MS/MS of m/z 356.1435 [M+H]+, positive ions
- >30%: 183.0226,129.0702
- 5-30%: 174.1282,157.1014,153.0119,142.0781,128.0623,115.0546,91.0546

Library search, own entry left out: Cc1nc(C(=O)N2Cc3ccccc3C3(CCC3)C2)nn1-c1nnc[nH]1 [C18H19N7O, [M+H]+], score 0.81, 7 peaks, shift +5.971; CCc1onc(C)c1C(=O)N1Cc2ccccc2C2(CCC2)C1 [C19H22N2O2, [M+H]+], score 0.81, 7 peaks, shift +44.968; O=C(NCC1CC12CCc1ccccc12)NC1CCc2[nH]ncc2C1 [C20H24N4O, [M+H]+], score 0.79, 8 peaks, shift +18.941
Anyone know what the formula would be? C19H21N3O2S
Main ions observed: 183.0226 C7H7N2O2S+, 157.1014 C12H13+, 129.0702 C10H9+
Do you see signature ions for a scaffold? 91.0546 = benzyl/tropylium
Assigned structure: O=C(Nc1nc2c(s1)COCC2)N1Cc2ccccc2C2(CCC2)C1
Which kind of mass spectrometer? Bruker timsTOF Pro 2
Which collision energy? 40 eV
Collision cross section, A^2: 191.3
